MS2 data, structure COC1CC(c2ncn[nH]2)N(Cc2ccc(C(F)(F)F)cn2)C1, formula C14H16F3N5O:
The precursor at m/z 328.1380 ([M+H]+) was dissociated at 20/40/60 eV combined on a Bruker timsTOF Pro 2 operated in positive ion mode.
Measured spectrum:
dominant, >30%: 227.0799 [C11H10F3N2+] / 259.1062 [C12H14F3N2O+] / 328.1392 [C14H17F3N5O+]
intermediate, 5-30%: 80.0505 / 120.0563 / 148.0375 [C6H5F3N+] / 160.0376 [C7H5F3N+] / 161.0449 / 198.0532 [C10H7F3N+] / 296.1126 [C13H13F3N5+]
minor, <5%: 119.0486 / 140.0314
